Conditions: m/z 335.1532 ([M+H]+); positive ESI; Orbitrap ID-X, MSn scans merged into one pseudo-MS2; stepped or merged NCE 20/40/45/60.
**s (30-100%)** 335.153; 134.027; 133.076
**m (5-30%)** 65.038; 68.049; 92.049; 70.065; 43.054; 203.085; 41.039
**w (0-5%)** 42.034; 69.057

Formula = C16H22N4O2S
Smiles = Cc1nc2ccccc2n1C1CCN(S(=O)(=O)N2CCCC2)C1
